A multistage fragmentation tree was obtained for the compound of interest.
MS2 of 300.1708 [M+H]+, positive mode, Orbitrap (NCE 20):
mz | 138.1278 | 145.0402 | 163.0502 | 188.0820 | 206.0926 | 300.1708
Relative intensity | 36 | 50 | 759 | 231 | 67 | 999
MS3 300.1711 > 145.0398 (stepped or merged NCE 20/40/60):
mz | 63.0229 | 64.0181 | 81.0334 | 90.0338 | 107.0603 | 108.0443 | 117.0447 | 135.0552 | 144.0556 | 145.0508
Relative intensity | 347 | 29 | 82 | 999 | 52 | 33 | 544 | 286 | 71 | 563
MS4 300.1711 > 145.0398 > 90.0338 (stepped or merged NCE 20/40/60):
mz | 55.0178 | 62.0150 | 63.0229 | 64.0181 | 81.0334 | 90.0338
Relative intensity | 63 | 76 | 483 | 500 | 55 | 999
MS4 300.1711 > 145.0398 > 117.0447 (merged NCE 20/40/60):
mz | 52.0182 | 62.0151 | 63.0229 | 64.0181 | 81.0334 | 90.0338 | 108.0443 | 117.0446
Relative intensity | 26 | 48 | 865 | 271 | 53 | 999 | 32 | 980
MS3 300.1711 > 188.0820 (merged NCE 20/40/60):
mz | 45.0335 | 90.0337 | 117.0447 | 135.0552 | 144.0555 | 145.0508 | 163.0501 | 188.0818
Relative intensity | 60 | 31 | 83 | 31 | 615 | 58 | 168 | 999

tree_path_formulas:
C17H22N3O2+ -(C9H17NO)-> C8H5N2O+ -(C2HNO)-> C6H4N+
C17H22N3O2+ -(C9H17NO)-> C8H5N2O+ -(CO)-> C7H5N2+
C17H22N3O2+ -(C7H12O)-> C10H10N3O+
- Top-ranked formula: C17H21N3O2
- Structure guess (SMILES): O=C(c1cccc2[nH]cnc12)N1CCOCC2(CCCC2)C1
